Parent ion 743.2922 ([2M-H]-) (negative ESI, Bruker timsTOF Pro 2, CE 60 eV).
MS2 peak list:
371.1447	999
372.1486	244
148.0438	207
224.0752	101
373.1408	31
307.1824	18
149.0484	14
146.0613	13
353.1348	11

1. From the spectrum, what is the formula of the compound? C20H24N2O3S
2. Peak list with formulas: 224.0752 C11H14NO2S-; 148.0438 C5H10NO2S-
3. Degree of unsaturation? 10
4. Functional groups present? amide; sulfonamide; benzene ring
5. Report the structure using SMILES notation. Cc1cccc(NC(=O)c2cccc(S(=O)(=O)NC3CCCC3)c2)c1C
